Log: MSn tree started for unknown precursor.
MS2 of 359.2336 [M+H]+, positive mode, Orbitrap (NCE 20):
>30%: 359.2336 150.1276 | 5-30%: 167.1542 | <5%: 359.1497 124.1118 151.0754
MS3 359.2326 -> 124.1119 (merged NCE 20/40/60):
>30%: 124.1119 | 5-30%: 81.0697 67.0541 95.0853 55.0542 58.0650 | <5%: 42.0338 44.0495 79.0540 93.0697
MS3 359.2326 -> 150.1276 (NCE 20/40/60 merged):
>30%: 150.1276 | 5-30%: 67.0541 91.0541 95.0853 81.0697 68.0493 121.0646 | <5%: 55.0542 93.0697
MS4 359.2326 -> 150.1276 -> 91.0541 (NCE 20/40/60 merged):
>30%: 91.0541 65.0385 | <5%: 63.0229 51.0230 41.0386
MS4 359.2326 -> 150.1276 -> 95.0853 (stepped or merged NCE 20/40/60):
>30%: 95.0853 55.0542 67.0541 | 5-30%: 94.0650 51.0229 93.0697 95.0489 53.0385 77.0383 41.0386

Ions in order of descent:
C21H31N2O3+ -(C13H17NO3)-> C8H14N+
C21H31N2O3+ -(C11H15NO3)-> C10H16N+ -(C3H9N)-> C7H7+
C21H31N2O3+ -(C11H15NO3)-> C10H16N+ -(C3H5N)-> C7H11+
Formula: C21H30N2O3
Smiles: COc1ccc(CCC(=O)N2CC(N3CC4CCCC4C3)C2)c(OC)c1
